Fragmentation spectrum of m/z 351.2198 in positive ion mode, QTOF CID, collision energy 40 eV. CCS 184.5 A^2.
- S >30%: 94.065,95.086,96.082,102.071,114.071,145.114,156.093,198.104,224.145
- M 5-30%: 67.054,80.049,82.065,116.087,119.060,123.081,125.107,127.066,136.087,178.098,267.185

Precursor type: [M+H]+. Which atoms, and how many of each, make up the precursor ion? C18H28FN4O2+. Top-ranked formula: C18H27FN4O2. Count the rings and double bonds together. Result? 7. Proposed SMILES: Cc1nc(CN2CC(F)CC2CN(C)C(=O)CC2=CCCCC2)no1.
